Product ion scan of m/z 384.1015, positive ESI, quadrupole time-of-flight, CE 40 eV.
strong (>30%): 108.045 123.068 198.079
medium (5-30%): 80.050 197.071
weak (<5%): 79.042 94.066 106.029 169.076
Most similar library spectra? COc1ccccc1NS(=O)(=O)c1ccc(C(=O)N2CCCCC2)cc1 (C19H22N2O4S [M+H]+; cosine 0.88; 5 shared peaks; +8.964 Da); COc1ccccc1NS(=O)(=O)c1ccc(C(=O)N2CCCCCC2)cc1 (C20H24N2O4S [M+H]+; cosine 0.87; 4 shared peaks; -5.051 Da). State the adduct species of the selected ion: [M+H]+. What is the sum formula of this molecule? C19H17N3O4S. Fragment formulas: 123.068 C7H9NO+; 108.045 C6H6NO+; 80.050 C5H6N+. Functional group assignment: amide, methoxy, aniline nitrogen, sulfonamide, benzene ring, pyridine. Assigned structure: COc1ccccc1NS(=O)(=O)c1ccc(NC(=O)c2ccncc2)cc1.
